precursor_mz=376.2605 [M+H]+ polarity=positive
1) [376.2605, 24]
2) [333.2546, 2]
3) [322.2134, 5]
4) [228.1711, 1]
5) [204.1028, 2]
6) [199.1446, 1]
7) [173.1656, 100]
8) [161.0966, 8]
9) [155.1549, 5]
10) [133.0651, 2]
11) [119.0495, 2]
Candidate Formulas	C14H33N9OS (+0.9 ppm), C21H33N3O3 (+2.7 ppm), C16H33F4N3O2 (+6.2 ppm), C21H36ClF2N (+7.4 ppm), C17H29N9O (+9.9 ppm); 22 CHNOPSFCl formulas within 10 ppm
Formula	C21H33N3O3
Precursor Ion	C21H34N3O3+
Fragments	322.2134 C17H28N3O3+, 173.1656 C9H21N2O+, 161.0966 C11H13O+, 155.1549 C9H19N2+
Smiles	CC1CN(C(=O)NCc2ccccc2OCC2CC2)CCN1CC(C)(C)O
Instrument	Bruker timsTOF Pro 2
Collision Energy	20 eV
Ccs	190.6
